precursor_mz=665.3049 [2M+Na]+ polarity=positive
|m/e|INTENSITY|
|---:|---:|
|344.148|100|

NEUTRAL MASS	321.1576
FORMULA	C17H23NO5
SMILES	CCc1ccc(C2CCCN2C(=O)C2=CC(O)C(O)C(O)C2)o1
INSTRUMENT	Bruker timsTOF Pro 2
COLLISION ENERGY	40 eV
CCS	253.8
